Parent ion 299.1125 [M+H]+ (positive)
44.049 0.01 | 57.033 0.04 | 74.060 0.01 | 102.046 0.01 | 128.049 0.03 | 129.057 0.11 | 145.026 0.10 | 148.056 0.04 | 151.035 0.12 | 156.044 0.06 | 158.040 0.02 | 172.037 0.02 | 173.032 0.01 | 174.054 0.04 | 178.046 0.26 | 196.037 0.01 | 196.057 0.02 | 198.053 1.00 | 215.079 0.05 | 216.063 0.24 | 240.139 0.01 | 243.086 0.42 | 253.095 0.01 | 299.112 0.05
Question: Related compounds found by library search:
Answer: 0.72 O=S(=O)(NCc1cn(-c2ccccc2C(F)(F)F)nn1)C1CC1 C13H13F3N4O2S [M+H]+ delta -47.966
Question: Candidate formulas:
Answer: C10H15ClN8O (-1.7 ppm), C11H18F3N2O2P (-1.9 ppm), C13H13F3N4O (+3.6 ppm), C7H15F5N4O3 (-4.1 ppm); 21 CHNOPSFCl formulas within 5 ppm
Question: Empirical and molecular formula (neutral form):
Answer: C13H13F3N4O
Question: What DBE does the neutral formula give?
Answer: 8
Question: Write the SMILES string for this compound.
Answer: CCC(=O)NCc1cn(-c2cccc(C(F)(F)F)c2)nn1
Question: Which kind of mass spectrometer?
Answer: Orbitrap ID-X
Question: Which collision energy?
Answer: merged NCE 20/30/60
